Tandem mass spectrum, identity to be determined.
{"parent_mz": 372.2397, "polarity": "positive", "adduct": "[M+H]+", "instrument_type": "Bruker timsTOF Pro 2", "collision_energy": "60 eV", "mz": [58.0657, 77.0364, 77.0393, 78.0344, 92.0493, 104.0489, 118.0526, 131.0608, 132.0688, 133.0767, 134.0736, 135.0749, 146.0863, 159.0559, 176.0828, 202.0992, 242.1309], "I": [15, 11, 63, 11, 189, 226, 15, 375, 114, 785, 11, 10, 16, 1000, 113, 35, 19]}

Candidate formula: C20H29N5O2. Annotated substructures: amide; tertiary amine; pyridine; imidazole. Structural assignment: Cc1ccn2c(C(=O)NC3CCC(CNC(=O)CCN(C)C)C3)cnc2c1.
